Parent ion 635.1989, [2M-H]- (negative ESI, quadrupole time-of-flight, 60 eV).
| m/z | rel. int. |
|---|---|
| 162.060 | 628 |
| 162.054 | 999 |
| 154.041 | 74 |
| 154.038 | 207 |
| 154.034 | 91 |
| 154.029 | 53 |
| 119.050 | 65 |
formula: C16H18N2O3S
precursor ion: C32H35N4O6S2-
fragments: 162.054 C9H8NO2-, 154.034 C7H8NOS-, 119.050 C8H7O-
name: N-[2-(3-hydroxyphenyl)ethyl]-2-(oxolan-2-yl)-1,3-thiazole-5-carboxamide
smiles: O=C(NCCc1cccc(O)c1)c1cnc(C2CCCO2)s1
